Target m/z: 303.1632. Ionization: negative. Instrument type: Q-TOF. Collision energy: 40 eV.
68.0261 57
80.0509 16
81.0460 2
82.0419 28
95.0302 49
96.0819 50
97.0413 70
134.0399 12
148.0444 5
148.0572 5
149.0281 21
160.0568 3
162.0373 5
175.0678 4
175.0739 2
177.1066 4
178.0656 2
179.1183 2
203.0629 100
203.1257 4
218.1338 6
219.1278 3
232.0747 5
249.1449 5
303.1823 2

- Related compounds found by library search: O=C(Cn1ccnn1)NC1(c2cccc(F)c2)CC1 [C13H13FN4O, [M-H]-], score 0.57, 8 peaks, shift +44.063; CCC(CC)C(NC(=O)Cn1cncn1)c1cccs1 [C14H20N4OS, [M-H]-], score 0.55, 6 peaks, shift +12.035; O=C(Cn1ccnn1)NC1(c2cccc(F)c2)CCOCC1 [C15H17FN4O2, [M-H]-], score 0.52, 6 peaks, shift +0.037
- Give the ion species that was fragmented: [M-H]-
- Anyone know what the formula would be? C16H21FN4O
- Which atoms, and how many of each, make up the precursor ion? C16H20FN4O-
- Which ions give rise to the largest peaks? 218.1338 C14H17FN-, 134.0399 C8H5FN-, 96.0819 C6H10N-, 95.0302 C6H4F-, 68.0261 C2H2N3-
- Deduced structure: CC(C)(C)CC(NC(=O)Cn1ccnn1)c1ccc(F)cc1
- Title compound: N-[1-(4-fluorophenyl)-3,3-dimethylbutyl]-2-(1H-1,2,3-triazol-1-yl)acetamide
